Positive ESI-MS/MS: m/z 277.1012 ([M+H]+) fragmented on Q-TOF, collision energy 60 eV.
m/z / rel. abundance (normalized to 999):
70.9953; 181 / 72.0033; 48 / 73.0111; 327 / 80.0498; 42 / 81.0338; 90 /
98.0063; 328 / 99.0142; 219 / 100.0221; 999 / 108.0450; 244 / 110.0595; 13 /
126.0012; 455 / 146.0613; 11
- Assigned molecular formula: C14H16N2O2S
- Top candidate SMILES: Cc1ncsc1C(=O)Nc1ccc(OC(C)C)cc1
